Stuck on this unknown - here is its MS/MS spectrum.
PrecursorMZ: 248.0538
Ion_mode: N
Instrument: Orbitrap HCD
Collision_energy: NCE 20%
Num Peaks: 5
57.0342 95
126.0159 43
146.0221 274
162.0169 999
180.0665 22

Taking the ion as [M-H]-, the neutral mass is 248.0538 + 1.0073 = 249.0611 Da.
5 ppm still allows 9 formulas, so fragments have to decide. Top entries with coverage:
C8H7N7O3 +0.2 ppm, 95%
C10H10F3NO3 -0.8 ppm, 98%
C8H15N3O2S2 +2.0 ppm, 79%
C5H11ClF3N5O +2.6 ppm, 79%
m/z 126.0159 unexplained by C8H7N7O3; explained by C10H10F3NO3 as C6H2F2N-.
Since C10H10F3NO3 explains more fragment intensity than any rival, it was chosen (-0.8 ppm, RDBE 5).
Top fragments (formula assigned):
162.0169 C6H3F3NO-, loss of C4H6O2
146.0221 C6H3F3N-, loss of C4H6O3
126.0159 C6H2F2N-, loss of C4H7FO3
57.0342 C3H5O-, loss of C7H4F3NO2
This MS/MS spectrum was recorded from CC(C)Oc1nc(C(F)(F)F)ccc1C(=O)O, which has the formula C10H10F3NO3.
